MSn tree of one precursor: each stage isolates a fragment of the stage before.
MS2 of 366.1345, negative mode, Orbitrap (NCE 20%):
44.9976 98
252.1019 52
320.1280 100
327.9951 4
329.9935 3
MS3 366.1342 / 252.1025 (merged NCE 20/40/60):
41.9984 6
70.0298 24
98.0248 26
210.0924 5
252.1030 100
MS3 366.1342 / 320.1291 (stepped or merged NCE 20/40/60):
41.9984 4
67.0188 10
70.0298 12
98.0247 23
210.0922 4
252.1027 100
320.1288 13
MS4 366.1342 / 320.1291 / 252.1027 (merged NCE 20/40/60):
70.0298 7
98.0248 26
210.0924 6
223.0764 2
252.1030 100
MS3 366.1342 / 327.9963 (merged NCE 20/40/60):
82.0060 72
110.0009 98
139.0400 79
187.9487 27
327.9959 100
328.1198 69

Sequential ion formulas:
C21H20NO5-, minus C5H6O3 gives C16H14NO2-
C21H20NO5-, minus CH2O2 gives C20H18NO3-, minus C4H4O gives C16H14NO2-
{"adduct": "[M+HCOO]-", "formula": "C20H19NO3", "smiles": "CC(O)(CNC(=O)c1ccc(-c2ccccc2)cc1)c1ccco1"}
